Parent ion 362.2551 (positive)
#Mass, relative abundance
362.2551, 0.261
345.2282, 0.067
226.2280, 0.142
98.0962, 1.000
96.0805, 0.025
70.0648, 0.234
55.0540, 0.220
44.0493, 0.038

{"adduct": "[M+H]+", "neutral_mass": "361.2478", "candidate_formulas": "C19H31N5O2 (+0.1 ppm), C14H32ClN9 (+2.5 ppm), C14H31F4N5O (+3.7 ppm), C17H36N3O3P (-4.4 ppm); 8 CHNOPSFCl formulas within 5 ppm", "formula": "C19H31N5O2", "fragments": "345.2282 C19H29N4O2+; 226.2280 C13H28N3+; 98.0962 C6H12N+; 70.0648 C4H8N+; 55.0540 C4H7+; 44.0493 C2H6N+", "smiles": "CN1CCC(N2CCC(CCNC(=O)c3ccc(C(N)=O)[nH]3)CC2)CC1", "instrument": "Orbitrap ID-X", "collision_energy": "stepped or merged NCE 20/30/60"}
